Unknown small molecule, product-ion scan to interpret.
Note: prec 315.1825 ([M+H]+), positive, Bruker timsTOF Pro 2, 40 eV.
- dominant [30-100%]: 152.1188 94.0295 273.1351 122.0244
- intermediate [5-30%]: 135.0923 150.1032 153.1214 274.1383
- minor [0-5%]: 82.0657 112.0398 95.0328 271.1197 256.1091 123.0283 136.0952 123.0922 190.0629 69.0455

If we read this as [M+H]+, the neutral should be 315.1825 - 1.0073 = 314.1752 Da.
Candidates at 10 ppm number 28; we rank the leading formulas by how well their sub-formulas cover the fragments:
C15H27N2O3P -2.2 ppm, 94%
C17H22N4O2 +3.0 ppm, 94%
C12H23ClN8 +5.7 ppm, 94%
C10H19FN10O +7.9 ppm, 85%
Coverage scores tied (C17H22N4O2, C12H23ClN8); formula set to C17H22N4O2 (+3.0 ppm, RDBE 9).
Main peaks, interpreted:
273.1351 C14H17N4O2+, loss of propene (C3H6)
152.1188 C8H14N3+, loss of C9H9NO2
135.0923 C8H11N2+, loss of C9H12N2O2
122.0244 C6H4NO2+, loss of C11H19N3
94.0295 C5H4NO+, loss of C12H19N3O
Substructures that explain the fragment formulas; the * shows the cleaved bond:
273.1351 *Oc1cccc(C(=O)N2CCC(c3ncc[nH]3)CC2)n1
152.1188 *N1CCC(c2ncc[nH]2)CC1
135.0923 *CCC(CC*)c1ncc[nH]1
122.0244 *Oc1cccc(C(*)=O)n1
Compound: CC(C)Oc1cccc(C(=O)N2CCC(c3ncc[nH]3)CC2)n1; Formula: C17H22N4O2
